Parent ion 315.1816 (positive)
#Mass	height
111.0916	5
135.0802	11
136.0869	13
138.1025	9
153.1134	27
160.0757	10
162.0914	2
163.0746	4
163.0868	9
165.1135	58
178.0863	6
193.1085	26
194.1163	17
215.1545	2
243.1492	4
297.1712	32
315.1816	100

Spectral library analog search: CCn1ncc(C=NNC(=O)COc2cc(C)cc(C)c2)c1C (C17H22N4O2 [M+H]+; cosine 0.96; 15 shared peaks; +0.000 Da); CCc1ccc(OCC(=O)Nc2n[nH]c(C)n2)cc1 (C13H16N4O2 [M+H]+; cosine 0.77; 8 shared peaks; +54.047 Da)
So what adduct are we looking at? [M+H]+
MONOISOTOPIC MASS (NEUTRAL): 314.1743
Which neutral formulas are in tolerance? C17H22N4O2 (+0.2 ppm), C17H30OS2 (+1.6 ppm), C9H26N6O4S (+2.2 ppm), C14H23FN4O3 (-3.5 ppm); 14 CHNOPSFCl formulas within 5 ppm
Top-ranked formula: C17H22N4O2
Fragment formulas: 297.1712 C17H21N4O+, 194.1163 C9H14N4O+, 193.1085 C9H13N4O+, 165.1135 C8H13N4+, 153.1134 C7H13N4+
Molecular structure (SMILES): CCn1cc(C=NNC(=O)COc2cccc(C)c2C)c(C)n1
Which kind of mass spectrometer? Orbitrap ID-X
CE: 20% (normalized)
